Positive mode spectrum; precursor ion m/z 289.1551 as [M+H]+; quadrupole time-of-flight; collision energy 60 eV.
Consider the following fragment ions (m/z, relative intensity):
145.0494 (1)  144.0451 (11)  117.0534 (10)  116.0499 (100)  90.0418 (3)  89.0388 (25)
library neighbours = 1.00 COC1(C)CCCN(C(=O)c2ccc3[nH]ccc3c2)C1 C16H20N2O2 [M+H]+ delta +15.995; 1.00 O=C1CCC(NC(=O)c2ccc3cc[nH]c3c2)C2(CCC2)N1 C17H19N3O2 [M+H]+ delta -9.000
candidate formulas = C16H20N2O3 (+1.5 ppm), C11H23F3N2OS (-1.7 ppm), C10H21N6O2P (+5.1 ppm), C16H23ClF2 (+7.6 ppm), C14H19F3N2O (+10.0 ppm); 20 CHNOPSFCl formulas within 10 ppm
formula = C16H20N2O3
smiles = CCC(C)C(NC(=O)c1ccc2[nH]ccc2c1)C(=O)OC
name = methyl 2-[(1H-indol-5-yl)formamido]-3-methylpentanoate
